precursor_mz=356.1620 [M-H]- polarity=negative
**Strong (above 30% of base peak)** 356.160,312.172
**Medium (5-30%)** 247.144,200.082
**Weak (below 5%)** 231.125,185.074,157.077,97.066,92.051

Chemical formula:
C19H23N3O4
Assign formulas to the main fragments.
312.172 C18H22N3O2-; 200.082 C11H10N3O-; 157.077 C10H9N2-
Which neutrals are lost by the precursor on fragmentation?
CO2 (carbon dioxide) to 312.172
Deduced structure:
Cc1c(C(=O)O)cnn1-c1ccc(C(=O)NCC2CCCCC2O)cc1
Instrument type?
Bruker timsTOF Pro 2
CE:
20/40/60 eV combined
Collision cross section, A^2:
205.5
